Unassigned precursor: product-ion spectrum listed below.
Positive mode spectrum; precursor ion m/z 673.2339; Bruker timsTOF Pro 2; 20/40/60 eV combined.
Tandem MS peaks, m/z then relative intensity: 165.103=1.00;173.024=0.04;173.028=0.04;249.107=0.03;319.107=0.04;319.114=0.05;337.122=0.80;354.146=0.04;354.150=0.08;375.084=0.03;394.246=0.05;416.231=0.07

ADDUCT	[2M+H]+
FORMULA	C16H20N2O4S
SMILES	OC(=O)C1(CC(=O)Nc2ccc(C)c(NC(C)=O)c2)CCSC1
